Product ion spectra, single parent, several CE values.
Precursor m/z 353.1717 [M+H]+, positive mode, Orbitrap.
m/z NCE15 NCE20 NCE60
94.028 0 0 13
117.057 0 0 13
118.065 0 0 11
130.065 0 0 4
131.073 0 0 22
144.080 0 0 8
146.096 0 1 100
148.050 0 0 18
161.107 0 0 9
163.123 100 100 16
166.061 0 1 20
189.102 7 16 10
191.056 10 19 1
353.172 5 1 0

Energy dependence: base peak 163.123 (C10H15N2+) at low CE -> 146.096 (C10H12N+) at high CE.
Product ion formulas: 191.056 C8H7N4O2+; 189.102 C11H13N2O+; 163.123 C10H15N2+; 148.050 C7H6N3O+; 146.096 C10H12N+; 131.073 C9H9N+; 118.065 C8H8N+; 117.057 C8H7N+. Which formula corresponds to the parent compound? C18H20N6O2. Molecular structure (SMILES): C(NC(=O)N1CCC(c2ccccn2)CC1)c1nc(-c2ccco2)n[nH]1.
